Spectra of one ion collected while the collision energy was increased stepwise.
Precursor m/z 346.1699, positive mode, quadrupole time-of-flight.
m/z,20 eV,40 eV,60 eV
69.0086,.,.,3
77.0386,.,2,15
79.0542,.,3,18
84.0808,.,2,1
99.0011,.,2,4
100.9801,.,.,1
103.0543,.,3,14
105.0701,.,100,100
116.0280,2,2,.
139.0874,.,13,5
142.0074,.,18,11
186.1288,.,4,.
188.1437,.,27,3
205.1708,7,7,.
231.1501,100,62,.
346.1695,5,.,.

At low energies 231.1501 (C14H19N2O+) dominates the spectrum; 105.0701 (C8H9+) does so at high energies.
1. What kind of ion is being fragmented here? [M+H]+
2. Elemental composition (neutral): C17H23N5OS
3. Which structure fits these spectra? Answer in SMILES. Cc1nnc(NC(=O)NC2CCN(CCc3ccccc3)CC2)s1
